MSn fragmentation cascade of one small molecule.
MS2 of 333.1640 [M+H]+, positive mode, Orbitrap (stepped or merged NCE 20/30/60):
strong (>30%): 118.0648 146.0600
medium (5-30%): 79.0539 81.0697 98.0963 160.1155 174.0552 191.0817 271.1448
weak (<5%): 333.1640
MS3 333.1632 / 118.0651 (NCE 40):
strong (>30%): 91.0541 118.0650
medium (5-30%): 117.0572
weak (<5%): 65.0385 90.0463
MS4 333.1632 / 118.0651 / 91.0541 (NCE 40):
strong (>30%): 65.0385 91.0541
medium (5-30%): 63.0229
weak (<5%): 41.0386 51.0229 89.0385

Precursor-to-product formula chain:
C18H25N2O2S+, minus C10H17NO2S gives C8H8N+, minus CHN gives C7H7+
Q: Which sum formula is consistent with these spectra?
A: C18H24N2O2S
Q: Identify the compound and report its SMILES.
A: CCSC1CCCCN(C(=O)CN2C(=O)Cc3ccccc32)C1
